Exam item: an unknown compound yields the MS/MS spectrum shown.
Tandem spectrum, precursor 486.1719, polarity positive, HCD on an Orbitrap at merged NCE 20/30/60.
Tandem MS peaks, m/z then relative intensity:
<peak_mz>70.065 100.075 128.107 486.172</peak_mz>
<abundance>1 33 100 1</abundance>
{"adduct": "[M+H]+", "formula": "C24H25ClFN5O3", "class": "Benzodiazines", "smiles": "C=CC(=O)Nc1cc2c(Nc3ccc(F)c(Cl)c3)ncnc2cc1OCCCN1CCOCC1", "name": "Canertinib"}
